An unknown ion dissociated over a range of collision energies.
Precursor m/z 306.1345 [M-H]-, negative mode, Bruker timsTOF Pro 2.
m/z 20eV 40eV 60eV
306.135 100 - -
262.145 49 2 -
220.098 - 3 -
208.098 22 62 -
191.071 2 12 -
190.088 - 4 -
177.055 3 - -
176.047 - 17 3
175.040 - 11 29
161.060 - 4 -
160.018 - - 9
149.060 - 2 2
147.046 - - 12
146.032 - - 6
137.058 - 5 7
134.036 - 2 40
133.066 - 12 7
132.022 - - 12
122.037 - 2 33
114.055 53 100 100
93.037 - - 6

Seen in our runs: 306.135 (C16H20NO5-) tops the low-energy scan, 114.055 (C5H8NO2-) tops the high-energy scan.
Assign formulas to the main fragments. 262.145 C15H20NO3-, 208.098 C11H14NO3-, 191.071 C11H11O3-, 176.047 C10H8O3-, 175.040 C10H7O3-, 147.046 C9H7O2-, 134.036 C8H6O2-, 133.066 C9H9O-
Give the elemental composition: C16H21NO5
Connectivity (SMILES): OC(=O)C1CCN(C(=O)CCc2cc(OC)cc(OC)c2)C1
Substance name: 1-[3-(3,5-dimethoxyphenyl)propanoyl]pyrrolidine-3-carboxylic acid
